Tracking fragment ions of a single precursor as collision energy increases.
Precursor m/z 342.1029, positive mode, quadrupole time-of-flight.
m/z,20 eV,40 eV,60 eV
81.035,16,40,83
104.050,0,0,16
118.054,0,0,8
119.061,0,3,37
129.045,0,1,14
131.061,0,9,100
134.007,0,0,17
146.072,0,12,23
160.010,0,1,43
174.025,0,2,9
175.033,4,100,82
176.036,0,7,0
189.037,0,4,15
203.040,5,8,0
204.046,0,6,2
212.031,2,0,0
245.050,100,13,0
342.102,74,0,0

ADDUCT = [M+H]+
FRAGMENTS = 245.050 C11H9N4OS+; 81.035 C5H5O+
FORMULA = C16H15N5O2S
SMILES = Cn1c2ccccc2n2c(SCC(=O)NCc3ccco3)nnc12
